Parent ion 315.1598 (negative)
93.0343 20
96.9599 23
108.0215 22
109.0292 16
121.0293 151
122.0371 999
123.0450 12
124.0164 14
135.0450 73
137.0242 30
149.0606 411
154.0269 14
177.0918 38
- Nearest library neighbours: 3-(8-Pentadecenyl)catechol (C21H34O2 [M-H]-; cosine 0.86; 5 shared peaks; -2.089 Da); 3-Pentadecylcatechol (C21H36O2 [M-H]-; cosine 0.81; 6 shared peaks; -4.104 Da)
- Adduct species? [M-H]-
- Candidate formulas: C19H24O4 (-1.2 ppm), C14H24F4O3 (+2.9 ppm), C20H25FS (+3.1 ppm), C10H18F2N10 (-4.2 ppm), C10H23F3N6S (+4.4 ppm); 17 CHNOPSFCl formulas within 5 ppm
- Assigned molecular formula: C19H24O4
- Molecule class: Lignans, neolignans and related compounds / Dibenzylbutane lignans
- SMILES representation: COc1cc(CC(C)C(C)Cc2ccc(O)c(O)c2)ccc1O
- Instrument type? Orbitrap ID-X
- Energy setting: NCE 60
